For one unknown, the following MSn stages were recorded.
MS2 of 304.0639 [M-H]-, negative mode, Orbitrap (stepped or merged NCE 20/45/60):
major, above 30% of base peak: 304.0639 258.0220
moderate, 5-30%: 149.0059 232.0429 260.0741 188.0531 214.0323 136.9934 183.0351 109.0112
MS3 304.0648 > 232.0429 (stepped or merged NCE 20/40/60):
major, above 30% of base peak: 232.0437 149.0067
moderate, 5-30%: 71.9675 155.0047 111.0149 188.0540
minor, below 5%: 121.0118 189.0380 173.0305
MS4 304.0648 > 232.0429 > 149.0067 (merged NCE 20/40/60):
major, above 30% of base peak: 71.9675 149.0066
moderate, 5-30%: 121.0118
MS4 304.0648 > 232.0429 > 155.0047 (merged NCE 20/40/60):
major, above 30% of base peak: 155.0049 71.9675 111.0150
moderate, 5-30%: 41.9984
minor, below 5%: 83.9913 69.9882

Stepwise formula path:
C15H14NO4S- -(C3H4O2)-> C12H10NO2S- -(C6H5)-> C6H5NO2S-
Question: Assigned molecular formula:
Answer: C15H15NO4S
Question: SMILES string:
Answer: c1cccc(Sc2c(O)c(C(=O)OCC)c(C)[nH]c2=O)c1
